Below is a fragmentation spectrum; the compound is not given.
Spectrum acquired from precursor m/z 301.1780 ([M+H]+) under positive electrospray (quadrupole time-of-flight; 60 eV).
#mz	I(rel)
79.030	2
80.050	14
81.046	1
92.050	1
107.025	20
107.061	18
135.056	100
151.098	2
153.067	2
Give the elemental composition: C15H20N6O. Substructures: amide, aniline nitrogen, imidazole, pyrimidine. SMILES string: n1c(CN(C)C(=O)c2cn3c(n2)CCC3)ccnc1N(C)C. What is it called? N-{[2-(dimethylamino)pyrimidin-4-yl]methyl}-N-methyl-5H,6H,7H-pyrrolo[1,2-a]imidazole-2-carboxamide.
